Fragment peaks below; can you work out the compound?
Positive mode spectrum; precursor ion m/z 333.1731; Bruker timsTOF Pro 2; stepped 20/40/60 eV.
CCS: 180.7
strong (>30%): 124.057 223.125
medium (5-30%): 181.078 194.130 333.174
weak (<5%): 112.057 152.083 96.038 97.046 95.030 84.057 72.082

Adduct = [M+H]+
Formula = C17H21FN4O2
Smiles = CC(C)N(CC(=O)Nc1ccc(F)cc1)Cc1noc(C2CC2)n1
